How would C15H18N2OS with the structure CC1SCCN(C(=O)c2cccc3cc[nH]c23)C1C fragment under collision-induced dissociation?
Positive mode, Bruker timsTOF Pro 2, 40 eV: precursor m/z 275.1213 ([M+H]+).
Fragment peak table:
strong (>30%): 116.0502 144.0449
medium (5-30%): 89.0393
weak (<5%): 134.0603
